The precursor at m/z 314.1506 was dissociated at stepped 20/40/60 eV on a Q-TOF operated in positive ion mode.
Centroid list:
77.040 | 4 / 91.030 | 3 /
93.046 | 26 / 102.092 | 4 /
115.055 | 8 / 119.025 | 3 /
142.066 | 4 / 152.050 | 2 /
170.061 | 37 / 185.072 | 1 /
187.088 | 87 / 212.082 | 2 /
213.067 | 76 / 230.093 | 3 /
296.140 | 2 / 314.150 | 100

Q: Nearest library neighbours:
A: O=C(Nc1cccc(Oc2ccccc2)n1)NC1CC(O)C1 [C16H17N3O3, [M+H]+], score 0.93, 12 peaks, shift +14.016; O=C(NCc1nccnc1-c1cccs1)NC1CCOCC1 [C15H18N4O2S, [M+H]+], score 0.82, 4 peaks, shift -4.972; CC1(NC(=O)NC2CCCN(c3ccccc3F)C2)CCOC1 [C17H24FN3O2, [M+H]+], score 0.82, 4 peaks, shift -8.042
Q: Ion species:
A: [M+H]+
Q: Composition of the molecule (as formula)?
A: C17H19N3O3
Q: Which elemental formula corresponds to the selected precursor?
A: C17H20N3O3+
Q: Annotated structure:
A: O=C(NCC1CC(O)C1)Nc1cccc(Oc2ccccc2)n1
